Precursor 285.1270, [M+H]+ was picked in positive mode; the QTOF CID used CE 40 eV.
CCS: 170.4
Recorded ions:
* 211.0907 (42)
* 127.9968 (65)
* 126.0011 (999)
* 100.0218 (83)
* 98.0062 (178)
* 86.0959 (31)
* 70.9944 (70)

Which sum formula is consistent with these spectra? C13H20N2O3S. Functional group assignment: ester, amide, thiazole. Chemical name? ethyl 2,3-dimethyl-2-[(4-methyl-1,3-thiazol-5-yl)formamido]butanoate. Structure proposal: CCOC(=O)C(C)(NC(=O)c1scnc1C)C(C)C.
